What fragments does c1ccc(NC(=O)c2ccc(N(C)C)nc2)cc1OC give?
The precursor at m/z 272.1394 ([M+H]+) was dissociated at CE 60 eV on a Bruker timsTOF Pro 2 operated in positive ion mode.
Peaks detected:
77.0390 11%
78.0342 15%
79.0419 34%
80.0500 80%
92.0497 9%
93.0574 19%
94.0656 82%
104.0497 8%
106.0528 18%
107.0608 51%
121.0768 100%
122.0841 79%
135.0559 64%
148.0872 7%
149.0715 63%
170.0714 9%
171.0787 18%
184.0638 11%
185.0707 11%
199.0756 18%
